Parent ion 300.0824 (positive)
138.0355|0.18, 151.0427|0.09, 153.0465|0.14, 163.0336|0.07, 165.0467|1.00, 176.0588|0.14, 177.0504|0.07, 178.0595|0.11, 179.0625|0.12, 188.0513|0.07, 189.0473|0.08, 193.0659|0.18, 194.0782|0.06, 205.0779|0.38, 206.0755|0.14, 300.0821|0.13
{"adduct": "[M+H]+", "neutral_mass": "299.0740", "formula": "C12H14FN3O3S", "groups": "sulfonamide, benzene ring, pyrrolidine, aryl fluoride", "smiles": "CS(=O)(=O)NC1CCN(c2nc3c(F)cccc3o2)C1", "name": "N-[1-(4-fluoro-1,3-benzoxazol-2-yl)pyrrolidin-3-yl]methanesulfonamide", "instrument": "Bruker timsTOF Pro 2", "collision_energy": "40 eV", "ccs": "160.3"}
